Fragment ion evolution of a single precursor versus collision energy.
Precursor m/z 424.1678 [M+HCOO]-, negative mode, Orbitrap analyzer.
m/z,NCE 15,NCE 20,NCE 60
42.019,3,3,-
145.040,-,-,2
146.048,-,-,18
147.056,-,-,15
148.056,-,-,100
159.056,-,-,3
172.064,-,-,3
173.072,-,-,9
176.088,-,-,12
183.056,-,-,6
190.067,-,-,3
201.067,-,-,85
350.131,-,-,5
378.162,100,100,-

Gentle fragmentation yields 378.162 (C22H21FN3O2-) as the main ion, while stronger fragmentation makes 148.056 (C9H7FN-) the main ion.
- Which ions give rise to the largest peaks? 378.162 C22H21FN3O2-, 201.067 C11H9N2O2-, 176.088 C11H11FN-, 148.056 C9H7FN-, 147.056 C8H7N2O-, 146.048 C8H6N2O-
- what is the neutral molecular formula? C22H22FN3O2
- SMILES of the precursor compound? O=C(CCCc1ccc2[nH]c(=O)[nH]c2c1)N1CC2(CCC2)c2c(F)cccc21
